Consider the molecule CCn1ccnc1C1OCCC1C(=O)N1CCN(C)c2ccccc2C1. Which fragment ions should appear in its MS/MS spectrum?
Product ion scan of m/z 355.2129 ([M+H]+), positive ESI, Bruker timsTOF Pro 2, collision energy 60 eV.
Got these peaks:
+++ [>30%]	91.055, 118.066, 119.062, 120.081, 121.077, 125.071, 131.073, 132.081
CCS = 179.7
